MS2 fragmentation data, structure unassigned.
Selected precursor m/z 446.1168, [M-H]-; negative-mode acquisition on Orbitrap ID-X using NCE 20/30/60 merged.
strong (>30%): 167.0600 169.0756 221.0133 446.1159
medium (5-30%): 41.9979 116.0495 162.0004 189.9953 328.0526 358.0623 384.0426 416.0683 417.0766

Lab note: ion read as [M-H]-, so M = 446.1168 + 1.0073 = 447.1241 Da.
5 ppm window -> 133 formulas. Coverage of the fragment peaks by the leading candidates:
C21H19F2N3O6 -0.3 ppm, 100%
C18H22N7O3PS -0.4 ppm, 100%
C16H25N5O6S2 -1.2 ppm, 100%
C24H21N3O4S -2.7 ppm, 100%
NOTE: C24H21N3O4S and C21H19F2N3O6 tie on coverage -> reporting C24H21N3O4S (-2.7 ppm, RDBE 16)
My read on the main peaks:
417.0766 C22H15N3O4S-, loss of C2H5
416.0683 C22H14N3O4S-, loss of C2H6
189.9953 C9H4NO2S-, loss of C15H16N2O2
169.0756 C11H9N2-, loss of C13H11NO4S
167.0600 C11H7N2-, loss of C13H13NO4S
41.9979 CNO-, loss of C23H20N2O3S; cyanate
Cleavage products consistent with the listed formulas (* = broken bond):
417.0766 *Oc1c(C(=O)OC)sc2ccc(NC(=O)c3[nH]nc4c3CCc3ccccc3-4)cc12
416.0683 *Oc1c(C(=O)OC)sc2ccc(NC(=O)c3[nH]nc4c3CCc3ccccc3-4)cc12
169.0756 *c1[nH]nc2c1CCc1ccccc1-2
167.0600 *c1[nH]nc2c1CCc1ccccc1-2
The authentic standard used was METHYL 5-{1H,4H,5H-BENZO[G]INDAZOLE-3-AMIDO}-3-ETHOXY-1-BENZOTHIOPHENE-2-CARBOXYLATE, C24H21N3O4S, SMILES CCOc1c(C(=O)OC)sc2ccc(NC(=O)c3[nH]nc4c3CCc3ccccc3-4)cc12.
